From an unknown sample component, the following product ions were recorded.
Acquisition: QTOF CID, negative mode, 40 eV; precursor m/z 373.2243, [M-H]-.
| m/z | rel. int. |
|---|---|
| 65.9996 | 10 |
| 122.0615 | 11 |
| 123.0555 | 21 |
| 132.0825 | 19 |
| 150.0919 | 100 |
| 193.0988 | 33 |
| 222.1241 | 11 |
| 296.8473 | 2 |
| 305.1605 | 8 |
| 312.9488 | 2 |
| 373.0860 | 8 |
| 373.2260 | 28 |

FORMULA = C20H30N4O3
NAME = 3-cyclopentyl-5-methyl-N-[6-oxo-2-(propan-2-yl)-octahydropyrrolo[1,2-a]pyrazin-7-yl]-1,2-oxazole-4-carboxamide
SMILES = Cc1onc(C2CCCC2)c1C(=O)NC1CC2CN(C(C)C)CCN2C1=O
